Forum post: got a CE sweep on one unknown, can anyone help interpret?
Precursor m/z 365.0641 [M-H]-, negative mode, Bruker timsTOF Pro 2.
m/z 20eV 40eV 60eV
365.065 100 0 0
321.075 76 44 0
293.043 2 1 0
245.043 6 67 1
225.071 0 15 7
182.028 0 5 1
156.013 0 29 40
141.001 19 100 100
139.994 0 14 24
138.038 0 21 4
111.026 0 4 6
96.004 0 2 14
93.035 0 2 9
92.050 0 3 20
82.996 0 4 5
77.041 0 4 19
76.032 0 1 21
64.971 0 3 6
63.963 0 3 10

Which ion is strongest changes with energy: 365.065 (C16H17N2O4S2-) at the low end, 141.001 (C6H5O2S-) at the high end.
formula: C16H18N2O4S2
smiles: O=C(O)c1ccc(S(=O)(=O)N2CCN(Cc3cccs3)CC2)cc1
